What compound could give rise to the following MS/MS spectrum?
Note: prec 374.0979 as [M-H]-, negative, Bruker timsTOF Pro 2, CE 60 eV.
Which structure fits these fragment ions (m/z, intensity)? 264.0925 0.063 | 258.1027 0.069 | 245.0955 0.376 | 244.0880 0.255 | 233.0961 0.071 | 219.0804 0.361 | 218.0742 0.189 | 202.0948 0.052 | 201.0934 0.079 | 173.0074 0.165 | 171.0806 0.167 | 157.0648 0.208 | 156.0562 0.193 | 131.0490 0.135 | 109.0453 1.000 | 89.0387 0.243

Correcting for [M-H]-, the parent compound comes out at 374.0979 + 1.0073 = 375.1052 Da.
formula_candidates=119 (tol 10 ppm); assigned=C18H18FN3O3S; error=-0.3 ppm; rdbe=11
Here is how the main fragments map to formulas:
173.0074 C7H6FO2S-, loss of C11H11N3O
156.0562 C9H6N3-, loss of C9H11FO3S
109.0453 C7H6F-, loss of C11H11N3O3S
89.0387 C7H5-, loss of C11H12FN3O3S
Correct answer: C1(c2nc3cc(NS(=O)(=O)c4c(C)cccc4F)ccc3[nH]2)CCCO1 with formula C18H18FN3O3S
